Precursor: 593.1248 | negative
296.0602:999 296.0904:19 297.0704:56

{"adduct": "[2M-H]-", "formula": "C13H15NO5S", "precursor_ion": "C26H29N2O10S2-", "fragments": "296.0602 C13H14NO5S-", "instrument": "Bruker timsTOF Pro 2", "collision_energy": "20 eV", "ccs": "224.5"}
